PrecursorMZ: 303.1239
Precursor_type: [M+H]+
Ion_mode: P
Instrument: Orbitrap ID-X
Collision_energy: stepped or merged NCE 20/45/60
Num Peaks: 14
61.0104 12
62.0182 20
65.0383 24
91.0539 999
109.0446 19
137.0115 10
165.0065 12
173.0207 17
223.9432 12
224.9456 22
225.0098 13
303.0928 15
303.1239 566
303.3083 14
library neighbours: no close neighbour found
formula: C18H14N4O
fragments: 91.0539 C7H7+
diagnostic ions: 91.0539 = benzyl/tropylium
rdbe: 14
smiles: O=c1c2cnn(-c3ccccc3)c2ncn1Cc1ccccc1
